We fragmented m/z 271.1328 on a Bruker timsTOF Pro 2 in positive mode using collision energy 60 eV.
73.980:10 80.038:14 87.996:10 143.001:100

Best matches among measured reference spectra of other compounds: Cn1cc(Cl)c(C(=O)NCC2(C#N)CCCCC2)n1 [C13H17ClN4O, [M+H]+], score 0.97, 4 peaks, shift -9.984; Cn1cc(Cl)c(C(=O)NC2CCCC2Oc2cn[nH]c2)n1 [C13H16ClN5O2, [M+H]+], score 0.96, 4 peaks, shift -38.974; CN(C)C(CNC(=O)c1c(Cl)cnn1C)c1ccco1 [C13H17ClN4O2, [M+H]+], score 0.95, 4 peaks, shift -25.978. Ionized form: [M+H]+. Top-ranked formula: C12H19ClN4O. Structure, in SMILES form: n1(C)cc(Cl)c(C(=O)N2CCC(CCN)CC2)n1. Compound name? 2-[1-(4-chloro-1-methyl-1H-pyrazole-3-carbonyl)piperidin-4-yl]ethan-1-amine.
